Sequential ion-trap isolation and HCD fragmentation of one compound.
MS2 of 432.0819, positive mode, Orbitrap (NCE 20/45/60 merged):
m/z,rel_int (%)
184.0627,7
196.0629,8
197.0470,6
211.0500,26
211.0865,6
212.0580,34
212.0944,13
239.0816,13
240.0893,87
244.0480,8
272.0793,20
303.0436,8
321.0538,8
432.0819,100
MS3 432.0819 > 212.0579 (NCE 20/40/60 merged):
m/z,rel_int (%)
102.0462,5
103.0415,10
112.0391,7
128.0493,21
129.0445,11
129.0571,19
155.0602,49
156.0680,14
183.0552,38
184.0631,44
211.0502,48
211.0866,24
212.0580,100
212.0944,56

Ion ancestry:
C20H16F2N3O4S+ -(C8H8F2NO2S)-> C12H8N2O2+
- Which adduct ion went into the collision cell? [M+H]+
- What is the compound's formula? C20H15F2N3O4S
- SMILES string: CCN1C(=O)c2cc(S(=O)(=O)Nc3cc(F)ccc3F)ccc2Oc2cccnc21
